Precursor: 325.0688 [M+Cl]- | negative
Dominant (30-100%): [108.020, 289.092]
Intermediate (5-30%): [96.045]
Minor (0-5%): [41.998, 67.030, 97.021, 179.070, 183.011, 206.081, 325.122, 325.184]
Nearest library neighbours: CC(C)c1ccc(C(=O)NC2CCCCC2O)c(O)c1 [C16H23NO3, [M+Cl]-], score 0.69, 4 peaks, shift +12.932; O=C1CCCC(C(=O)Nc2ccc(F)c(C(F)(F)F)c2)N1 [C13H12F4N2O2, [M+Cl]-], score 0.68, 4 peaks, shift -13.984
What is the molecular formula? C11H13F3N4O2
Identify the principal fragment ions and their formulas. 289.092 C11H12F3N4O2-; 108.020 C4H2N3O-; 96.045 C5H6NO-; 41.998 CNO-
So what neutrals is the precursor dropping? ClH (hydrogen chloride) to 289.092
Characteristic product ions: 41.998 = cyanate
Which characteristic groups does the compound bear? amide; lactam; pyrazole; trifluoromethyl
Connectivity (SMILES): O=C1CCCC(C(=O)Nc2cnn(CC(F)(F)F)c2)N1
Instrument: Orbitrap ID-X, MSn scans merged into one pseudo-MS2
Energy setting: stepped or merged NCE 15/20/40/60
